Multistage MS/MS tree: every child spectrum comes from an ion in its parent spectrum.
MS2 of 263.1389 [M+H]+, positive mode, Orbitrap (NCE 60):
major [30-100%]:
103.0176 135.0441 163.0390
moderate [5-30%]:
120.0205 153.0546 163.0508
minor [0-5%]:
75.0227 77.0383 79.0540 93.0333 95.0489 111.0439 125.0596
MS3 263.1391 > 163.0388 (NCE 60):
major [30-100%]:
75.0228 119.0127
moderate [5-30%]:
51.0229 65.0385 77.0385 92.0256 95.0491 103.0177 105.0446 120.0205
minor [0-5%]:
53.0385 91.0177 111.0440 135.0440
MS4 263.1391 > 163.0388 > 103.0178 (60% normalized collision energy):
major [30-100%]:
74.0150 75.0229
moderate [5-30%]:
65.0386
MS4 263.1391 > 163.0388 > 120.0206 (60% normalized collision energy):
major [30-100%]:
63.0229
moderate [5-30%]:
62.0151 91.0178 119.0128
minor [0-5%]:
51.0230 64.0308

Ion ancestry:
C14H19N2O3+ -(C5H12N2)-> C9H7O3+ -(C2H4O2)-> C7H3O+
C14H19N2O3+ -(C5H12N2)-> C9H7O3+ -(C2H3O)-> C7H4O2+
Best-fit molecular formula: C14H18N2O3. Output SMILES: NC1CCN(C(=O)c2ccc(C(=O)OC)cc2)CC1.
